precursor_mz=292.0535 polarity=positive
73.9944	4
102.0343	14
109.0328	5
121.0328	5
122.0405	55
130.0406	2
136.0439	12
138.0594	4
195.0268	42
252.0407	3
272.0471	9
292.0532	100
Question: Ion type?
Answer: [M+H]+
Question: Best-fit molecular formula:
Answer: C11H9F4N3S
Question: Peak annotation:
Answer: 272.0471 C11H9F3N3S+, 195.0268 C8H6FN3S+
Question: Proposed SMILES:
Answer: CC(Sc1nnc(-c2ccccc2F)[nH]1)C(F)(F)F
Question: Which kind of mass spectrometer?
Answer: Bruker timsTOF Pro 2
Question: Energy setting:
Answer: 20/40/60 eV combined
Question: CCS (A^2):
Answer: 155.9
